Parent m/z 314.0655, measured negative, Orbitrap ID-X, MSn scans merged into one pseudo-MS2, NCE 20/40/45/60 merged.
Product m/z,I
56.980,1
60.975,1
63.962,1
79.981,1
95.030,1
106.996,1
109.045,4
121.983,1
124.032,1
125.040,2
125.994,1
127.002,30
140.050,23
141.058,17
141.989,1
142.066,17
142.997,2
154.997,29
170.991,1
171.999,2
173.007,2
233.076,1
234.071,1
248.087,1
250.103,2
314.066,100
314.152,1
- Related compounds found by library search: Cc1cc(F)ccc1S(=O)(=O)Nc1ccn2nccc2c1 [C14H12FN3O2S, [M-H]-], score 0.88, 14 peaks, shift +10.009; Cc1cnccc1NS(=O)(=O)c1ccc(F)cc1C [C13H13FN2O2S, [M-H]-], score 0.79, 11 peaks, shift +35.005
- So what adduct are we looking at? [M-H]-
- Neutral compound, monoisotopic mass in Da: 315.0729
- Identify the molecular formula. C17H14FNO2S
- Main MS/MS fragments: 154.997 C7H4FOS-; 142.066 C10H8N-; 141.058 C10H7N-; 140.050 C10H6N-; 127.002 C6H4FS-; 109.045 C7H6F-
- Which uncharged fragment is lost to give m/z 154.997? C10H9NO
- Structure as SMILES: Cc1cc(F)ccc1S(=O)(=O)Nc1cccc2ccccc12
